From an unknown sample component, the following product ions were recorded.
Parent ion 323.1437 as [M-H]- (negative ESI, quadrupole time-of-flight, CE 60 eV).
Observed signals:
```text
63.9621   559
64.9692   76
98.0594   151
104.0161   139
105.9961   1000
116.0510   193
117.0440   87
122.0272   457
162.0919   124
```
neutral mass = 324.1508
precursor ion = C16H23N2O3S-
fragments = 162.0919 C10H12NO-, 122.0272 C3H8NO2S-, 116.0510 C8H6N-, 105.9961 C2H4NO2S-, 104.0161 C3H6NOS-, 98.0594 C5H8NO-, 63.9621 O2S-
formula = C16H24N2O3S
rdbe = 6
groups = amide; sulfonamide; benzene ring
smiles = CC(C)NS(=O)(=O)Cc1ccccc1CNC(=O)C1CCC1
